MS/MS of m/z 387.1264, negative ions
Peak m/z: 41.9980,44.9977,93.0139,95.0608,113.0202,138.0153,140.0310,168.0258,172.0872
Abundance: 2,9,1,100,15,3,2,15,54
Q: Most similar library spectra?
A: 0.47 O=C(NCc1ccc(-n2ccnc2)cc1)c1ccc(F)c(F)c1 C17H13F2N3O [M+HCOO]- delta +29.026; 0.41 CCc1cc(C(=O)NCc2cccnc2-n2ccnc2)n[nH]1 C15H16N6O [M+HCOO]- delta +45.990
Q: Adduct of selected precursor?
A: [M+HCOO]-
Q: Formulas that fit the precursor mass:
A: C15H29Cl2O2P (-0.1 ppm), C18H16F2N4O (-3.0 ppm), C18H21F3OS (+4.9 ppm); 37 CHNOPSFCl formulas within 5 ppm
Q: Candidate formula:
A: C18H16F2N4O
Q: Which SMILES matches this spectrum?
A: Cc1cc(C)n(-c2ccc(C(=O)NCc3cc(F)cc(F)c3)cn2)n1
Q: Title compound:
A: N-[(3,5-DIFLUOROPHENYL)METHYL]-6-(3,5-DIMETHYL-1H-PYRAZOL-1-YL)PYRIDINE-3-CARBOXAMIDE
Q: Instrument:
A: Orbitrap ID-X
Q: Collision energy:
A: NCE 60
